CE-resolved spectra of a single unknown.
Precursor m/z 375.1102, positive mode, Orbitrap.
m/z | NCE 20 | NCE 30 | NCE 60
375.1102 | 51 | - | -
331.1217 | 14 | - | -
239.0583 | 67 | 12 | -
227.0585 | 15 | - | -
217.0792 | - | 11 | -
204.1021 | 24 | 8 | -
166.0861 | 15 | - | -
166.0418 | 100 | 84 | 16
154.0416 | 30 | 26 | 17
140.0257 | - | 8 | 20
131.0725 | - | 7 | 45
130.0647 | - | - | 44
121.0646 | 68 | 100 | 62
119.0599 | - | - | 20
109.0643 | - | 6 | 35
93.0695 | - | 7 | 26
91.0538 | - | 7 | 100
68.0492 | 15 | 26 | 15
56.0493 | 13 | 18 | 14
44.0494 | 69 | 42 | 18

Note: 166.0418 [C9H9ClN+] is the top peak at low CE, replaced by 91.0538 [C7H7+] once the energy is high.
ADDUCT: [M+H]+
FRAGMENTS: 331.1217 C18H20ClN2O2+; 239.0583 C11H12ClN2O2+; 227.0585 C10H12ClN2O2+; 204.1021 C12H14NO2+; 166.0861 C9H12NO2+; 166.0418 C9H9ClN+; 154.0416 C8H9ClN+; 140.0257 C7H7ClN+
FORMULA: C19H19ClN2O4
SMILES: Cc1ccccc1OCC(=O)NCC1CN(c2cccc(Cl)c2)C(=O)O1
